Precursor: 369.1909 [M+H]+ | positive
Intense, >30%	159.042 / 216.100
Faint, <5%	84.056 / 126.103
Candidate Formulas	C20H27ClF2N2 (+1.5 ppm), C8H24F4N10S (-1.6 ppm), C18H23F3N4O (+3.3 ppm), C13H24N10OS (-5.2 ppm), C21H22F2N4 (+6.4 ppm); 58 CHNOPSFCl formulas within 10 ppm
Formula	C18H23F3N4O
Fragments	216.100 C11H13F3N+, 159.042 C8H6F3+, 126.103 C6H12N3+, 84.056 C3H6N3+
Smiles	CC(C(=O)Nc1ccnn1C(C)C)N(C)Cc1ccc(C(F)(F)F)cc1
Instrument	Bruker timsTOF Pro 2
Collision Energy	40 eV
Ccs	187.6
